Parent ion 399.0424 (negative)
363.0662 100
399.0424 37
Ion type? [M+Cl]-. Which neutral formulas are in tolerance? C22H14F2OS (-0.9 ppm), C9H22ClN4O5PS (-1.9 ppm), C18H18Cl2N2O2 (-4.2 ppm); 78 CHNOPSFCl formulas within 5 ppm. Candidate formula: C18H18Cl2N2O2. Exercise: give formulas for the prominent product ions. 363.0662 C18H17Cl2N2O2-. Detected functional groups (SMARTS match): amide, benzene ring, aryl chloride. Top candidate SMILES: O=C(NCCCCNC(=O)c1cccc(Cl)c1)c1cccc(Cl)c1. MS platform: Orbitrap ID-X. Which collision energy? NCE 20.
